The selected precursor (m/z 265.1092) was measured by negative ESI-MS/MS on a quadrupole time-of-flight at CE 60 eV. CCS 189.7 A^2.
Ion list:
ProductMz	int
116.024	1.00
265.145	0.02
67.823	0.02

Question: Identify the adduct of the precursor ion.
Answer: [M-H]-
Question: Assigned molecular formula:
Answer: C15H14N4O
Question: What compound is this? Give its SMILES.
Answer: CNC(=O)c1ccc(CNc2ccc(C#N)cn2)cc1
Question: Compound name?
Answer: 4-{[(5-cyanopyridin-2-yl)amino]methyl}-N-methylbenzamide
